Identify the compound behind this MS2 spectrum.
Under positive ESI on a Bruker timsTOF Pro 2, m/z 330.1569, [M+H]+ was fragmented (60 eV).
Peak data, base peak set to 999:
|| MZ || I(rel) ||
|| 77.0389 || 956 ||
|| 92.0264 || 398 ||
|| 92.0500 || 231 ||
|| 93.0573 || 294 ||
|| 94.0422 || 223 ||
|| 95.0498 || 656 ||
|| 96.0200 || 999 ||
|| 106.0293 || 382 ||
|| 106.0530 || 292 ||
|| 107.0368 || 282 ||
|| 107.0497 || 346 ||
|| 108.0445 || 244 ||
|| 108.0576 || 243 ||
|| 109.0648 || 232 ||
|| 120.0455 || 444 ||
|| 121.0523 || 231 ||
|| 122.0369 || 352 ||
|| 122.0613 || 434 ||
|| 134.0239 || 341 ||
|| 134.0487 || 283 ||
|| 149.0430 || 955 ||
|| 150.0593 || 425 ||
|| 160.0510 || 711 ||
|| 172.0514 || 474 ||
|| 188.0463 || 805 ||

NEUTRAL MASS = 329.1488
PRECURSOR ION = C16H20N5O3+
FRAGMENTS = 108.0576 C5H6N3+, 107.0497 C7H7O+, 106.0530 C6H6N2+, 95.0498 C6H7O+, 77.0389 C6H5+
DIAGNOSTIC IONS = 77.0389 = phenyl
FORMULA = C16H19N5O3
RDBE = 10
GROUPS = methoxy, benzene ring
NAME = 5-(1-tert-butyl-1H-1,2,3-triazol-4-yl)-3-(2,4-dimethoxyphenyl)-1,2,4-oxadiazole
SMILES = COc1ccc(-c2noc(-c3cn(C(C)(C)C)nn3)n2)c(OC)c1
